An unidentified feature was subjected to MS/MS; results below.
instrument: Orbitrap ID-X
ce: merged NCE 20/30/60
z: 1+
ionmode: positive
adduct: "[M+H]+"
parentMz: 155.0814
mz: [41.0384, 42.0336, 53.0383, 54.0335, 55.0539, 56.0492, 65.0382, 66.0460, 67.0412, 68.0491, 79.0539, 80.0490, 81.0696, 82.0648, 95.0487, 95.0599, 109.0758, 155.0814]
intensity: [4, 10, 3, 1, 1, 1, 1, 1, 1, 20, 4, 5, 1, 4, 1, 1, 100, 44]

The [M+H]+ assignment implies a neutral mass of 155.0814 - 1.0073 = 154.0741 Da.
Formula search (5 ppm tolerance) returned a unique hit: C7H10N2O2 [-0.7 ppm; RDBE 4].
Explaining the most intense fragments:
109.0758 C6H9N2+, loss of formic acid (or H2O + CO) (CH2O2)
80.0490 C5H6N+, loss of C2H5NO2
Substructures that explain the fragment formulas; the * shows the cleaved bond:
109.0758 *Cn1nc(C)cc1C
The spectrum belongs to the C7H10N2O2 compound OC(=O)Cn1nc(C)cc1C.
